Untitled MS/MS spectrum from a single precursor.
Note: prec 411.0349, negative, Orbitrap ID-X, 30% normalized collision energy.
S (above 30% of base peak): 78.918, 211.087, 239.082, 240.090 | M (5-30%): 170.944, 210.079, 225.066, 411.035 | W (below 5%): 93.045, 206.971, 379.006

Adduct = [M-H]-
Formula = C20H17BrN2O3
Groups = amide; methoxy; benzene ring; pyridine; aryl bromide
Smiles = O(C)c1ccc(C(=O)Nc2cccnc2)cc1COc1ccccc1Br
